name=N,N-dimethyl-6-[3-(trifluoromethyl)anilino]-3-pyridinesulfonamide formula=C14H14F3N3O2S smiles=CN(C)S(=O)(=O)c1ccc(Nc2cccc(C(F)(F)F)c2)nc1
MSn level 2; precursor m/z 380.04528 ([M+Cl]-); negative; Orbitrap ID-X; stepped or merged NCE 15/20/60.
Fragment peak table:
235.04900  0.15
236.05675  0.37
239.04395  0.11
252.05188  0.13
344.06851  1.00 = C14H13F3N3O2S-
